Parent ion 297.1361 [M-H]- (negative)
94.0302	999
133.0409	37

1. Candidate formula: C16H18N4O2
2. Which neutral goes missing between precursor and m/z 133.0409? C9H12N2O
3. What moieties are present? urea, pyridine, pyrrolidine
4. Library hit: N-(4-methylpyridin-3-yl)-3-(pyridin-3-yloxy)pyrrolidine-1-carboxamide
5. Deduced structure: c1ccncc1OC1CCN(C(=O)Nc2cnccc2C)C1
6. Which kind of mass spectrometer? Bruker timsTOF Pro 2
7. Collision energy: 40 eV
8. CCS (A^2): 175.7
